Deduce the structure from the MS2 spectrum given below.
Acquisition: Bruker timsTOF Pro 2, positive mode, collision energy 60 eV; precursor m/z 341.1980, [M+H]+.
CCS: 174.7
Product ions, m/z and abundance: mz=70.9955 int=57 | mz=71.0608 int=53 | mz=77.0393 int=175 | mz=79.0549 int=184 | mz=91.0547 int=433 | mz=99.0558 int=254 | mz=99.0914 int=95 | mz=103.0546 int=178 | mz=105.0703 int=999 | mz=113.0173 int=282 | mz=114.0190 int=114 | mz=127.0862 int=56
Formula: C19H24N4O2
Smiles: O=C(CCc1ccccc1)N1CCCN(c2nc(C3CC3)no2)CC1
